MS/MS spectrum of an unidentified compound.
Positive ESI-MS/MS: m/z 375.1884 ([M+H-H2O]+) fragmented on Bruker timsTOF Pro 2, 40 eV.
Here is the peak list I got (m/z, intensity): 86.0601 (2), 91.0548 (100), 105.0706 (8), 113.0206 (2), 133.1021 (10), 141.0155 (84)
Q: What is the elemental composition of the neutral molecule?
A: C24H25FN2O2
Q: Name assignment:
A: N-[(1-benzyl-3-hydroxypyrrolidin-3-yl)methyl]-4-fluoro-N-methylnaphthalene-1-carboxamide
Q: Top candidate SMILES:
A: c1ccc2c(C(=O)N(C)CC3(O)CCN(Cc4ccccc4)C3)ccc(F)c2c1
